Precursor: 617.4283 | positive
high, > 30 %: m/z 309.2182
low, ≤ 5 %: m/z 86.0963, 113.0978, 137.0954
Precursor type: [2M+H]+. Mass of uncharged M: 308.2100. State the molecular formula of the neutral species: C17H28N2O3. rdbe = 5. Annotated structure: CC(NC(=O)NC(c1ccco1)C(C)(C)C)C1CCOCC1. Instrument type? Bruker timsTOF Pro 2. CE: 20 eV. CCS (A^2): 248.5.
